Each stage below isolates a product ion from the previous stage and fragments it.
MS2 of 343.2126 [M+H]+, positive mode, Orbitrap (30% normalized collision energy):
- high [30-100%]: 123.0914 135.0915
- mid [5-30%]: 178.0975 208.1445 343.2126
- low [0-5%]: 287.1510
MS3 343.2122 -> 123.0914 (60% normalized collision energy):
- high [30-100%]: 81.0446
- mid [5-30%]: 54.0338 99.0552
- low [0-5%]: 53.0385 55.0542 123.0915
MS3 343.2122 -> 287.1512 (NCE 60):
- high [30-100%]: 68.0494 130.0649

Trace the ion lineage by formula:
C19H27N4O2+ -(C12H16N2O2)-> C7H11N2+
C19H27N4O2+ -(C4H8)-> C15H19N4O2+
Give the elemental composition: C19H26N4O2
Identify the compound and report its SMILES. CCCCOc1ccc(NC(=O)NCc2cnn3c2CCCC3)cc1
